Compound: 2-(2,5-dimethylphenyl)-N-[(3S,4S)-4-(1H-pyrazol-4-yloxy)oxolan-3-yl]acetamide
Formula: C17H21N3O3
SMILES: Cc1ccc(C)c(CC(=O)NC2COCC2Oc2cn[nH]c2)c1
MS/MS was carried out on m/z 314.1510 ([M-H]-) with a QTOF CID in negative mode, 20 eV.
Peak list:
**up to 5%** 119.085 [C9H11-] / 139.050 [C6H7N2O2-] / 204.102 [C12H14NO2-]
**5 to 30%** 82.017 [C3H2N2O-] / 109.041 [C5H5N2O-] / 138.066 [C6H8N3O-] / 145.066 [C10H9O-] / 151.050 [C7H7N2O2-] / 194.057 [C8H8N3O3-]
**over 30%** 168.078 [C7H10N3O2-] / 314.152 [C17H20N3O3-]
Ion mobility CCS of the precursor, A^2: 174.2
